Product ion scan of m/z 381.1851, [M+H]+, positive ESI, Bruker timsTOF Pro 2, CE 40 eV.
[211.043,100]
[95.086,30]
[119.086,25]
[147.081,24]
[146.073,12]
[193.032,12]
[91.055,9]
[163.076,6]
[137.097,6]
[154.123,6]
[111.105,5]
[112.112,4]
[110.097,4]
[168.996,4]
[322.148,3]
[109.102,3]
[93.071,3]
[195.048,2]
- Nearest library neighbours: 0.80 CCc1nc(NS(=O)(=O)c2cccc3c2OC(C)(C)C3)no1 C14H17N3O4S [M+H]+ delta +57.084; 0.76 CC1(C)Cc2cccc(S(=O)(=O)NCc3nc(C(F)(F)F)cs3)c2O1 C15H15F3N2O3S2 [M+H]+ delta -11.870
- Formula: C19H28N2O4S
- What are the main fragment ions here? 211.043 C10H11O3S+, 193.032 C10H9O2S+, 147.081 C10H11O+, 146.073 C10H10O+, 137.097 C9H13O+, 119.086 C9H11+, 95.086 C7H11+, 91.055 C7H7+
- Connectivity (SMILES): CC1(C)Cc2cccc(S(=O)(=O)NC(CC(N)=O)C3CCCCC3)c2O1
